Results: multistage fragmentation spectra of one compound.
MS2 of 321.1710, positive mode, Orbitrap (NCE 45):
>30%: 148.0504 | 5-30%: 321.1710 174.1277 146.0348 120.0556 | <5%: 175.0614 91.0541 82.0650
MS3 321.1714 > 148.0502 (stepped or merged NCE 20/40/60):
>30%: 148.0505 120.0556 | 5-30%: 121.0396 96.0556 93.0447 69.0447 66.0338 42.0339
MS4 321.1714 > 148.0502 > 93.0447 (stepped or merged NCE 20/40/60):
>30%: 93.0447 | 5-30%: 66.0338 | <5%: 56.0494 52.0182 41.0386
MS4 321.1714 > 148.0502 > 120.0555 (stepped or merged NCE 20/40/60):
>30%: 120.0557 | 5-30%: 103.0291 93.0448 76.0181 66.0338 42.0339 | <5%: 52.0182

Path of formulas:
C19H21N4O+ -(C12H15N)-> C7H6N3O+ -(C2HNO)-> C5H5N2+
C19H21N4O+ -(C12H15N)-> C7H6N3O+ -(CO)-> C6H6N3+
Q: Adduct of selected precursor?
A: [M+H]+
Q: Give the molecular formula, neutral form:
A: C19H20N4O
Q: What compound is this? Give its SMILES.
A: CC1CN(C(=O)c2cnc3nc[nH]c3c2)CCC1c1ccccc1
